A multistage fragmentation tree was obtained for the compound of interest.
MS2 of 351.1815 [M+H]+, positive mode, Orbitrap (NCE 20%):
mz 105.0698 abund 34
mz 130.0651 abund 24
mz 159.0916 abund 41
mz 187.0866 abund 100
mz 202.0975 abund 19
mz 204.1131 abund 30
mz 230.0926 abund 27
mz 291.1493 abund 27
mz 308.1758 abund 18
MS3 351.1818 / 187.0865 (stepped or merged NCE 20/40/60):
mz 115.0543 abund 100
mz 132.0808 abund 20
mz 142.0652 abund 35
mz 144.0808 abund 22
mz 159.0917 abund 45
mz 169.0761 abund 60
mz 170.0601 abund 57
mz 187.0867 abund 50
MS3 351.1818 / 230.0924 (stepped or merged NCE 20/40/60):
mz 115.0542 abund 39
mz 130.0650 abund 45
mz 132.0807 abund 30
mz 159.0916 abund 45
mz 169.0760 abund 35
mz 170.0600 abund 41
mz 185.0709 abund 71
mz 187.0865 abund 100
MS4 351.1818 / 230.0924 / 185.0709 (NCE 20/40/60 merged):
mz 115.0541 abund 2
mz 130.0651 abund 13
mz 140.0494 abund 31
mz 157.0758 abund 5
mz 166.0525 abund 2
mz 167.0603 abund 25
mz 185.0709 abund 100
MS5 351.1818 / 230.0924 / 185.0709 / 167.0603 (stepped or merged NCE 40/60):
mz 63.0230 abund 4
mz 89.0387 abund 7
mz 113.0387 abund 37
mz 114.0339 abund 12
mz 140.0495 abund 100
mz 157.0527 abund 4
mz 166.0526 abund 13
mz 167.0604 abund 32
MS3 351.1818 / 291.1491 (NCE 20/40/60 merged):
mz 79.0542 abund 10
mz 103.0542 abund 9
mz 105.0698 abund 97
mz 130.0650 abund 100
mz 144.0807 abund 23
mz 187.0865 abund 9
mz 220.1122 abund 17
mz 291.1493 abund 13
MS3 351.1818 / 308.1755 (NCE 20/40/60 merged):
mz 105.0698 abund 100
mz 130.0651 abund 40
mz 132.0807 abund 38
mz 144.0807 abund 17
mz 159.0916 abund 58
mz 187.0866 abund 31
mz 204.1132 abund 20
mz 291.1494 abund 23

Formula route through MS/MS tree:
C20H23N4O2+, minus C9H12N2O gives C11H11N2O+
C20H23N4O2+, minus C8H11N gives C12H12N3O2+, minus CH3NO gives C11H9N2O+, minus H2O gives C11H7N2+
C20H23N4O2+, minus CH4N2O gives C19H19N2O+
C20H23N4O2+, minus CHNO gives C19H22N3O+
1. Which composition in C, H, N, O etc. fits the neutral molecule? C20H22N4O2
2. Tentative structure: CC(NC(=O)C(Cc1c[nH]c2ccccc12)NC(N)=O)c1ccccc1
